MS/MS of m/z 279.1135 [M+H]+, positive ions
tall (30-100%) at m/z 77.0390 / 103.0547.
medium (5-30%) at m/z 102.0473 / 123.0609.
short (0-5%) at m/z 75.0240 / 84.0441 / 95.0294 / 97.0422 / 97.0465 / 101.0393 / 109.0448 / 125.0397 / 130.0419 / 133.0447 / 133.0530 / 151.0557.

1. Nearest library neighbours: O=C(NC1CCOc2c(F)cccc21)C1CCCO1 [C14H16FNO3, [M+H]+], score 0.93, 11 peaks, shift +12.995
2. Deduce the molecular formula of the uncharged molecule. C14H15FN2O3
3. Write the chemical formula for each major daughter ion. 123.0609 C8H8F+, 103.0547 C8H7+, 84.0441 C4H6NO+, 77.0390 C6H5+
4. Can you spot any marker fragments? 77.0390 = phenyl
5. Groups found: amide; lactam; benzene ring; aryl fluoride
6. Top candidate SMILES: O=C1CCC(C(=O)NC2CCOc3c(F)cccc32)N1
7. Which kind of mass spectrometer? Bruker timsTOF Pro 2
8. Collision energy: 60 eV
9. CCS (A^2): 171.9
